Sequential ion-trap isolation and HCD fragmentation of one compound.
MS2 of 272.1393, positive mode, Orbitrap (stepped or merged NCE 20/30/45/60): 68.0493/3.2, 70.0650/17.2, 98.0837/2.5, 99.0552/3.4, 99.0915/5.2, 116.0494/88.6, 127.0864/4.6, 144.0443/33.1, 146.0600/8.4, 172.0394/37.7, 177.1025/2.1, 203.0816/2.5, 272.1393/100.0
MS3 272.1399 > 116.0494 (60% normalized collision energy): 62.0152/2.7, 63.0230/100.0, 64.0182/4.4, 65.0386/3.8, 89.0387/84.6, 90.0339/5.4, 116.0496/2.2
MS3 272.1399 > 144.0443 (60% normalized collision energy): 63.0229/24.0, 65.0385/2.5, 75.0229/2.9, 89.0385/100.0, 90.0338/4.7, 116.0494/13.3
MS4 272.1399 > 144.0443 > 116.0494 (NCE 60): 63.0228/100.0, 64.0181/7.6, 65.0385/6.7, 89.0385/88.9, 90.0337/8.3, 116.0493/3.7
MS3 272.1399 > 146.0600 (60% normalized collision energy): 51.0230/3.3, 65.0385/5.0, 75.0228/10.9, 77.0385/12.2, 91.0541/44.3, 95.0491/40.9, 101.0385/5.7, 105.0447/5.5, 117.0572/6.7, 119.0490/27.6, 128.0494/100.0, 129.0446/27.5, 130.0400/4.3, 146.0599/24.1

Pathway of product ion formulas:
C15H18N3O2+ -(C7H12N2O2)-> C8H6N+
C15H18N3O2+ -(C6H12N2O)-> C9H6NO+ -(CO)-> C8H6N+
C15H18N3O2+ -(C6H10N2O)-> C9H8NO+
{"adduct": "[M+H]+", "formula": "C15H17N3O2", "smiles": "CN(C(=O)c1cc(=O)[nH]c2ccccc12)C1CCNC1"}
